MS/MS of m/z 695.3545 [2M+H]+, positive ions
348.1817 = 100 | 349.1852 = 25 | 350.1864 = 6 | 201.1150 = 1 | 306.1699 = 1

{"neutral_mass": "347.1746", "formula": "C20H21N5O", "precursor_ion": "C40H43N10O2+", "smiles": "CC(=O)Nc1cccc(CN2CCn3c(nnc3-c3ccccc3)C2)c1", "instrument": "Bruker timsTOF Pro 2", "collision_energy": "40 eV", "ccs": "262.6"}
